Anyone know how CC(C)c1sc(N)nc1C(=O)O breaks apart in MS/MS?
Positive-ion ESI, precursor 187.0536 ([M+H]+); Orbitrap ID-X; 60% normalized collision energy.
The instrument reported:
42.0337 <17>, 55.0540 <23>, 58.9948 <37>, 59.9900 <20>, 65.0383 <83>, 67.0414 <15>, 81.0571 <11>, 82.0649 <100>, 97.0104 <11>, 99.0261 <59>, 114.0370 <18> C5H8NS+, 141.0479 <79> C6H9N2S+
